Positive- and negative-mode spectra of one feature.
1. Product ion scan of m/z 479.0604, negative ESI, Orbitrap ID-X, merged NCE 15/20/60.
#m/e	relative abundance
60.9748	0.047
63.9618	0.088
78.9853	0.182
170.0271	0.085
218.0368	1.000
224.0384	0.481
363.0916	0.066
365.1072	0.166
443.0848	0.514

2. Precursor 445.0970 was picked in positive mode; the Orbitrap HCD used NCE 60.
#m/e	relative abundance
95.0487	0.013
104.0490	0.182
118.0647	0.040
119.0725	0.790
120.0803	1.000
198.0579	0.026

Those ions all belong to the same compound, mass 444.0910 from 479.0604 as [M+Cl]-; 444.0897 from 445.0970 as [M+H]+.
Formula: C22H21ClN2O4S
Fragments: from the [M+Cl]- precursor, 443.0848 C22H20ClN2O4S-, 365.1072 C21H18ClN2O2-, 224.0384 C10H10NO3S-, 218.0368 C12H9ClNO-, 78.9853 CH3O2S-
Smiles: O=S(C)(=O)N(c1ccccc1)C(C)C(=O)Nc1cc(Cl)ccc1Oc1ccccc1
